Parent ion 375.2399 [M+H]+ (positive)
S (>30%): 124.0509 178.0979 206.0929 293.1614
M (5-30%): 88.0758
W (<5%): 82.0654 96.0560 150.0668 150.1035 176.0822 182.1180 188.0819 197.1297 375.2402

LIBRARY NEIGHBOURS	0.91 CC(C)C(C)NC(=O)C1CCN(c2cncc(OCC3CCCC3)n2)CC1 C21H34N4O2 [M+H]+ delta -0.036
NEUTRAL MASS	374.2318
CANDIDATE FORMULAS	C17H31FN4O4 (-0.8 ppm), C12H32ClFN8O2 (+1.5 ppm), C20H30N4O3 (+2.2 ppm); 33 CHNOPSFCl formulas within 10 ppm
FORMULA	C20H30N4O3
PRECURSOR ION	C20H31N4O3+
FRAGMENTS	293.1614 C14H21N4O3+, 206.0929 C10H12N3O2+, 178.0979 C9H12N3O+, 150.0668 C7H8N3O+, 124.0509 C5H6N3O+, 88.0758 C4H10NO+
SMILES	O=C(C1CCN(c2cncc(OCC3CCCC3)n2)CC1)N1CCOCC1
NAME	4-{1-[6-(cyclopentylmethoxy)pyrazin-2-yl]piperidine-4-carbonyl}morpholine
INSTRUMENT	Bruker timsTOF Pro 2
COLLISION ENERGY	40 eV
CCS	200.3
